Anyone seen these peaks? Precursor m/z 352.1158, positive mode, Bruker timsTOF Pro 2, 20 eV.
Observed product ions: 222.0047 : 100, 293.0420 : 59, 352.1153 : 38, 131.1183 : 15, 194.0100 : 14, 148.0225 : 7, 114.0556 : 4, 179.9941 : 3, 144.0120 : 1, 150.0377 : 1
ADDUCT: [M+H]+
FORMULA: C16H21N3O2S2
SMILES: CC(C)NC(=O)CN(C)C(=O)CSCc1nc2ccccc2s1
NAME: 2-(2-{[(1,3-benzothiazol-2-yl)methyl]sulfanyl}-N-methylacetamido)-N-(propan-2-yl)acetamide
